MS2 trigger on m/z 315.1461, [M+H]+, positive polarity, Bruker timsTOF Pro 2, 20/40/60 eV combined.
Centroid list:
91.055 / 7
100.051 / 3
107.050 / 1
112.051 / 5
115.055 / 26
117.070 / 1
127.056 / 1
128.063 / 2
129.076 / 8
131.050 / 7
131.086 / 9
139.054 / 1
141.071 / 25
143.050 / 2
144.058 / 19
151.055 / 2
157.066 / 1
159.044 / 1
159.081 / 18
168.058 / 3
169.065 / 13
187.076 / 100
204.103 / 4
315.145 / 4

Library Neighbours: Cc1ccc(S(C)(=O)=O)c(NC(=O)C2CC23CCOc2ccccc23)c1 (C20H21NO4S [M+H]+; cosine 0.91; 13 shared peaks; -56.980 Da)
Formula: C16H18N4O3
Smiles: Nc1noc(CCNC(=O)C2CC23CCOc2ccccc23)n1
